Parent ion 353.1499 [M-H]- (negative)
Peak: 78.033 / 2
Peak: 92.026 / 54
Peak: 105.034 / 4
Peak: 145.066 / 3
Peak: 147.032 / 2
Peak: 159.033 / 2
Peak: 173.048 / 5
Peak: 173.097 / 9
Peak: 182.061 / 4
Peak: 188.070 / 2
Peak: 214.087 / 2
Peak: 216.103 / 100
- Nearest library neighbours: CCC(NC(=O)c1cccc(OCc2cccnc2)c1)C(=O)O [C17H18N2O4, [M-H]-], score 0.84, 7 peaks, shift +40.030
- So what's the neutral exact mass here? 354.1580
- What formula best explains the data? C20H22N2O4
- Proposed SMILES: O=C(NC1(C(=O)O)CCCCC1)c1cccc(OCc2cccnc2)c1
- Which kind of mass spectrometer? Bruker timsTOF Pro 2
- Energy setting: 60 eV
- CCS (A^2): 186.8
